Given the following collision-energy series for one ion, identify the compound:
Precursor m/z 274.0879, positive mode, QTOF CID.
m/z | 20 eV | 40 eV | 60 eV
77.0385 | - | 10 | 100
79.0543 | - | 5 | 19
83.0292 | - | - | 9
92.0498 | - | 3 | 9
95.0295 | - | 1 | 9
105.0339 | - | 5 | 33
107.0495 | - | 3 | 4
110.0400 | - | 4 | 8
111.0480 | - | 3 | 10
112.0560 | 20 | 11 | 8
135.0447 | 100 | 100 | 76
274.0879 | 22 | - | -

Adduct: [M+H]+
Formula: C15H12FNO3
Smiles: O=C(Cc1ccc2c(c1)OCO2)Nc1ccccc1F
Name: 2-(1,3-dioxaindan-5-yl)-N-(2-fluorophenyl)acetamide
